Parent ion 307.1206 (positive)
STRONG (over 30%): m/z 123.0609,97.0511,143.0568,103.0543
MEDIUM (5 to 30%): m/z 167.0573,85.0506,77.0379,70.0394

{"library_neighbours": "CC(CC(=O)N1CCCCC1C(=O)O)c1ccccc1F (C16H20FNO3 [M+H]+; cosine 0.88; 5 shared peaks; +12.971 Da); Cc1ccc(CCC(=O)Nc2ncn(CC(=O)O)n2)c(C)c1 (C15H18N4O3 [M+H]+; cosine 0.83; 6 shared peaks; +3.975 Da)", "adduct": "[M+H]+", "neutral_mass": "306.1128", "formula": "C14H15FN4O3", "fragments": "143.0568 C4H7N4O2+, 123.0609 C8H8F+, 97.0511 C3H5N4+", "smiles": "CC(CC(=O)Nc1ncn(CC(=O)O)n1)c1ccc(F)cc1", "instrument": "Bruker timsTOF Pro 2", "collision_energy": "40 eV", "ccs": "169.1"}
